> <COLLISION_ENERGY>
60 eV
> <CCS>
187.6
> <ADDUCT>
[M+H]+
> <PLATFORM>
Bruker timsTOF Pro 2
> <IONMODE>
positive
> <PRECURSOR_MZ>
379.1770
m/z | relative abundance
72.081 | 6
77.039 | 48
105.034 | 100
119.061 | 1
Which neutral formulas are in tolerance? C18H31FO3S2 (-0.4 ppm), C16H25F3N4OS (-1.0 ppm), C21H22N4O3 (+1.4 ppm), C11H20F2N10O3 (+2.5 ppm), C17H26N6S2 (+9.7 ppm); 89 CHNOPSFCl formulas within 10 ppm. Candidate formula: C21H22N4O3. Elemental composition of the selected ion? C21H23N4O3+. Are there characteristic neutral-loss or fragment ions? 105.034 = benzoyl; 77.039 = phenyl. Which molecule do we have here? N-[2-methyl-1-(3-phenyl-1,2,4-oxadiazol-5-yl)propyl]-2-(phenylformamido)acetamide. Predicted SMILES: O=C(NCC(=O)NC(c1nc(-c2ccccc2)no1)C(C)C)c1ccccc1.
